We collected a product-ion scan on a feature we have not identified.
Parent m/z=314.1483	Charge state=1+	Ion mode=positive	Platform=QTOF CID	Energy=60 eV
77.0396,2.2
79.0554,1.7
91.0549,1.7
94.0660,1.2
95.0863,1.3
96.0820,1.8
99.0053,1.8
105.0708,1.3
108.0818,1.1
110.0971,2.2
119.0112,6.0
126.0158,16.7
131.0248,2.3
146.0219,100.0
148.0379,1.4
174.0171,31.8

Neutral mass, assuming [M+H]+: 314.1483 - 1.0073 = 313.1410 Da.
Of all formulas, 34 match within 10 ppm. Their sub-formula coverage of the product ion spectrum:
C15H18F3N3O +2.6 ppm, 100%
C13H15N9O +3.4 ppm, 99%
C9H20FN5O6 +4.0 ppm, 93%
C13H23N5S2 +4.9 ppm, 95%
C12H19N5O5 +7.7 ppm, 99%
Fragment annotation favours C15H18F3N3O, with a +2.6 ppm error and RDBE of 7.
Product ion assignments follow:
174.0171 C7H3F3NO+, loss of C8H16N2
146.0219 C6H3F3N+, loss of C9H16N2O
Bond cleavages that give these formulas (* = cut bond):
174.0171 *C(=O)c1cnccc1C(F)(F)F
146.0219 *c1cnccc1C(F)(F)F
It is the C15H18F3N3O compound drawn as C1CCNCC12CCN(C(=O)c1cnccc1C(F)(F)F)C2.
